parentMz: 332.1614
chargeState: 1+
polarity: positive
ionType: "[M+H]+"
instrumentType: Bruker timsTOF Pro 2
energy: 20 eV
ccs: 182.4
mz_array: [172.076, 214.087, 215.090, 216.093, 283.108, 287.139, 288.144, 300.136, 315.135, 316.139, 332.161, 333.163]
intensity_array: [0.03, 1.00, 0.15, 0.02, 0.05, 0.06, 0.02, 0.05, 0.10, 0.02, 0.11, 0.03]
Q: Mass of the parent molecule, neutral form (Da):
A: 331.1532
Q: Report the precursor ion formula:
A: C17H22N3O4+
Q: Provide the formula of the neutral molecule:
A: C17H21N3O4
Q: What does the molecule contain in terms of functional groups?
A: amide, methoxy, benzene ring
Q: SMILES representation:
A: COCC(NC(=O)CCc1ncc(-c2ccc(C)cc2)o1)C(N)=O
